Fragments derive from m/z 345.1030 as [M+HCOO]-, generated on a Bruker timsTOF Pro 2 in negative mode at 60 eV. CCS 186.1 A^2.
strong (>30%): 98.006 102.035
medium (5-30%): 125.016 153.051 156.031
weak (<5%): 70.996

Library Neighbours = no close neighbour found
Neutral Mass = 300.1045
Formula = C15H16N4OS
Smiles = Cc1csc(CNC(=O)NC(C)c2ccc(C#N)cc2)n1
Name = 1-[1-(4-cyanophenyl)ethyl]-3-[(4-methyl-1,3-thiazol-2-yl)methyl]urea
